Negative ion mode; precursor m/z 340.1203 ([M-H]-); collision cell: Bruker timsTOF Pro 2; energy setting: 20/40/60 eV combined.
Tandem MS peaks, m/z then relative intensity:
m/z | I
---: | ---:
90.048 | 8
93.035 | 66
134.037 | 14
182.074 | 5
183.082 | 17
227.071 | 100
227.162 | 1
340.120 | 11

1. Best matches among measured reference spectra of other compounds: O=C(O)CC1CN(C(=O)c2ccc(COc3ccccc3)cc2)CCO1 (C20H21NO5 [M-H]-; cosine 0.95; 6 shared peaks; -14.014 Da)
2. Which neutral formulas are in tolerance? C14H22F3NO3S (+1.0 ppm), C10H24N5O4PS (-3.2 ppm), C19H19NO5 (+3.7 ppm); 55 CHNOPSFCl formulas within 10 ppm
3. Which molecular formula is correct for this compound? C19H19NO5
4. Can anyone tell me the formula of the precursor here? C19H18NO5-
5. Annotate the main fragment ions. 183.082 C13H11O-; 134.037 C8H6O2-; 93.035 C6H5O-
6. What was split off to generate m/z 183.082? C6H7NO4
7. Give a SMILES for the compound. C(=O)(O)C1COCCN1C(=O)c1ccc(COc2ccccc2)cc1
